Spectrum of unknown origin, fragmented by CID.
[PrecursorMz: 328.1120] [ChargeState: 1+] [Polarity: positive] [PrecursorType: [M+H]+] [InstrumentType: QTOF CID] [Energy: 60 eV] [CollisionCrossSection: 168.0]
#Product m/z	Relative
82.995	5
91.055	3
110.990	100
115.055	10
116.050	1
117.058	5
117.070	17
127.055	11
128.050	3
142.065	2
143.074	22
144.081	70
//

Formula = C17H17N3O2S
Smiles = O=C(CNC(=O)c1cccs1)NCCc1c[nH]c2ccccc12
